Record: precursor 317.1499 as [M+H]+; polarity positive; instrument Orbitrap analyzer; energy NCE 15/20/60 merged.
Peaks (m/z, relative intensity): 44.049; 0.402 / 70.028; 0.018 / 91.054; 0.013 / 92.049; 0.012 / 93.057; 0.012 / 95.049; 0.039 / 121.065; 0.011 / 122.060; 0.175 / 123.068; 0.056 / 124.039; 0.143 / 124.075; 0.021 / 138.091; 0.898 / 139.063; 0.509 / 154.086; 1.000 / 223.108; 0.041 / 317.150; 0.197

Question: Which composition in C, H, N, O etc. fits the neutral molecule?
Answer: C17H20N2O4
Question: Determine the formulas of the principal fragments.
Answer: 154.086 C8H12NO2+, 139.063 C7H9NO2+, 138.091 C8H12NO+
Question: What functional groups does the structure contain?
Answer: methoxy, urea, benzene ring
Question: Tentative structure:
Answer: COc1ccc(NC(=O)NCCOc2ccccc2)c(OC)c1
